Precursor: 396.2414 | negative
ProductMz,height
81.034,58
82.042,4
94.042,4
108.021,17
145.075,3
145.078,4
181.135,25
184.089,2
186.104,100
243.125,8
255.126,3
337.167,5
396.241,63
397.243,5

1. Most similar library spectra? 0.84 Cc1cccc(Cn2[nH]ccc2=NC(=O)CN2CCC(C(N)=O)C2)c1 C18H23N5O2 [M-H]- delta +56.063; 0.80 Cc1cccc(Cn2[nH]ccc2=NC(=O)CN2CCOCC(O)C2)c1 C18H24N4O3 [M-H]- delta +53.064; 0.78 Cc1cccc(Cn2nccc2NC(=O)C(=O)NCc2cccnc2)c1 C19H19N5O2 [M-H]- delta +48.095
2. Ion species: [M-H]-
3. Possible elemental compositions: C22H31N5O2 (+2.3 ppm), C18H39NO6S (-2.9 ppm), C17H32ClN9 (+4.4 ppm), C27H31N3 (-7.9 ppm), C15H36N5O5P (+8.2 ppm); 36 CHNOPSFCl formulas within 10 ppm
4. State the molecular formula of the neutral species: C22H31N5O2
5. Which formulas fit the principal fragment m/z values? 337.167 C19H21N4O2-, 243.125 C13H15N4O-, 186.104 C11H12N3-, 181.135 C10H17N2O-, 108.021 C4H2N3O-, 94.042 C4H4N3-, 82.042 C3H4N3-, 81.034 C5H5O-
6. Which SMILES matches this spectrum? Cc1cccc(Cn2[nH]ccc2=NC(=O)CN2CCC(C(=O)NC(C)C)CC2)c1
7. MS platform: Bruker timsTOF Pro 2
8. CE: 40 eV
9. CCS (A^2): 200.4
